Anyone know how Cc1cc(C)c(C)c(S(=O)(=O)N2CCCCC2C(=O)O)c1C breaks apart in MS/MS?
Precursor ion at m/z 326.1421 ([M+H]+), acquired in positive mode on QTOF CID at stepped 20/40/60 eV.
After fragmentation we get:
peaks:
  - [84.081, 60, "C5H10N+"]
  - [91.054, 14]
  - [105.070, 25]
  - [115.054, 6, "C9H7+"]
  - [117.070, 9, "C9H9+"]
  - [118.077, 8, "C9H10+"]
  - [133.102, 100, "C10H13+"]
  - [280.137, 26, "C15H22NO2S+"]
Ion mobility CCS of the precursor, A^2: 167.4
